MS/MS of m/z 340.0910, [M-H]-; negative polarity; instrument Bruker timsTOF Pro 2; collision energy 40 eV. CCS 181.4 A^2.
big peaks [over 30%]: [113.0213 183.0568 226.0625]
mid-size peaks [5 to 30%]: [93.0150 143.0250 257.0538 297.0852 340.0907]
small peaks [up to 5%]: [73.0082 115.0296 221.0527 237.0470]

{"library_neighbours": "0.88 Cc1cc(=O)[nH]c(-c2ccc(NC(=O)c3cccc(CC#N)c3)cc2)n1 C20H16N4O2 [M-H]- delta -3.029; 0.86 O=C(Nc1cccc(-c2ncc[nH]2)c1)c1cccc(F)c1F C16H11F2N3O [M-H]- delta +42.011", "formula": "C18H13F2N3O2", "fragments": "226.0625 C12H8N3O2-, 183.0568 C11H7N2O-, 113.0213 C6H3F2-, 93.0150 C6H2F-, 73.0082 C6H-", "smiles": "Cc1cc(=O)[nH]c(-c2cccc(NC(=O)c3ccc(F)c(F)c3)c2)n1"}
